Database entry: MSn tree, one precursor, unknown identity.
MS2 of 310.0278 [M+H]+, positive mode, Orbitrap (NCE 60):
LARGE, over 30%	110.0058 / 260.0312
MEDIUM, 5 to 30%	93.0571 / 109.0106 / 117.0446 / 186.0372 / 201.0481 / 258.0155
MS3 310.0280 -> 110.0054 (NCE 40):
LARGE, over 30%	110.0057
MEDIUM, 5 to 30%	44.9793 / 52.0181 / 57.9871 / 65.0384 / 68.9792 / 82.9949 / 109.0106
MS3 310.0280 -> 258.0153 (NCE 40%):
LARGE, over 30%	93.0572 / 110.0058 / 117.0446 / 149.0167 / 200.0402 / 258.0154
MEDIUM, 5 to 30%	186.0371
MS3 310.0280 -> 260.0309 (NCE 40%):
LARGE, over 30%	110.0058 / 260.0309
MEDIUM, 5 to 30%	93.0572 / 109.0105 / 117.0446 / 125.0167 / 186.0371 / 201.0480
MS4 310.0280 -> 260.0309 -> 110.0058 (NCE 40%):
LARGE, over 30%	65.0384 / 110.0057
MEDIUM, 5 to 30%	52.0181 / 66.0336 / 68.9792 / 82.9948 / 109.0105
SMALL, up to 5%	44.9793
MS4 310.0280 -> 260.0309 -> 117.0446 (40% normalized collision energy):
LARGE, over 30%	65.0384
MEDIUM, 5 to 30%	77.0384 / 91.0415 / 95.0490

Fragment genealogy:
C13H10F2N3S2+ -(CH2F2)-> C12H8N3S2+
C13H10F2N3S2+ -(CF2)-> C12H10N3S2+
FORMULA	C13H9F2N3S2
SMILES	FC(F)Sc1nnc(-c2cccs2)n1-c1ccccc1
